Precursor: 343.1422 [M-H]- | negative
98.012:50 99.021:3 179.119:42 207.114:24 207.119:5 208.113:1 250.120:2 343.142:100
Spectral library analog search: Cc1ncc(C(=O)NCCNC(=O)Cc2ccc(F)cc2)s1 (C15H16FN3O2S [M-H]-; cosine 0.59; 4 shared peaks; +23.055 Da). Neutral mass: 344.1485. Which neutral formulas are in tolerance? C17H20N4O4 (+3.0 ppm), C12H26FN2O6P (-5.2 ppm), C17H21ClN6 (-6.2 ppm); 61 CHNOPSFCl formulas within 10 ppm. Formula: C17H20N4O4. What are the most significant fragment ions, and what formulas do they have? 207.114 C11H15N2O2-; 179.119 C10H15N2O-; 98.012 C3H2N2O2-. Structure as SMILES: O=C1NC2(CCCCCCC2)C(=O)N1Cc1nc(-c2ccoc2)no1. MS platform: Bruker timsTOF Pro 2. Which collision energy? 20/40/60 eV combined. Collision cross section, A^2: 187.2.
